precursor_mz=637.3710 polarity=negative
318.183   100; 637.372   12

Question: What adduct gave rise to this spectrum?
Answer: [2M-H]-
Question: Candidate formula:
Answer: C17H25N3O3
Question: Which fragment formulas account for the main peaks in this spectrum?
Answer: 318.183 C17H24N3O3-
Question: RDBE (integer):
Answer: 7
Question: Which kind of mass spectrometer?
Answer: Bruker timsTOF Pro 2
Question: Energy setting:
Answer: 20 eV
Question: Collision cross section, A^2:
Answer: 249.8
